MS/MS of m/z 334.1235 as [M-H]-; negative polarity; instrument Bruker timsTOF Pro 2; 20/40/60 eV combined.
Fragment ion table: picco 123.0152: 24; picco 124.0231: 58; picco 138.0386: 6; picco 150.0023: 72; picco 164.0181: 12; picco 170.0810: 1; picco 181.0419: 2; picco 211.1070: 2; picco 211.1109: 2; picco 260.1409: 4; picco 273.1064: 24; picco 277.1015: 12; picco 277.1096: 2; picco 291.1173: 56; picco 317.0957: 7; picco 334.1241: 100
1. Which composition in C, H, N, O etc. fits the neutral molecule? C16H21N3O3S
2. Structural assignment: NC(=O)CSc1ccccc1NC(=O)CN1CCCCCC1=O
